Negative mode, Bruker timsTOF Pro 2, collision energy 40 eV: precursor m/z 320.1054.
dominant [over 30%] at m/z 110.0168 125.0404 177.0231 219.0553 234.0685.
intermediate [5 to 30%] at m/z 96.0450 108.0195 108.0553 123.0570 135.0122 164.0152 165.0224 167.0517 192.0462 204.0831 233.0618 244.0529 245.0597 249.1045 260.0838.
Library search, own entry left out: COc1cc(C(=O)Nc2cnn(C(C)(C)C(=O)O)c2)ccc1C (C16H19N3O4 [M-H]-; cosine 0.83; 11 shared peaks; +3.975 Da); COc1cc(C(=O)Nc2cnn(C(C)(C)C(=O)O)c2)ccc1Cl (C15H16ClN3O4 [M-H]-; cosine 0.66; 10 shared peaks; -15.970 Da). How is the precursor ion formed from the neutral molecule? [M-H]-. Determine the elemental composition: C15H16FN3O4. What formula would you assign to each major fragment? 260.0838 C13H11FN3O2-, 244.0529 C12H7FN3O2-, 234.0685 C11H9FN3O2-, 125.0404 C7H6FO-, 108.0195 C4H2N3O-. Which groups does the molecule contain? carboxylic acid; amide; methoxy; benzene ring; pyrazole; aryl fluoride. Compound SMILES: COc1cc(C(=O)Nc2cnn(C(C)(C)C(=O)O)c2)ccc1F.
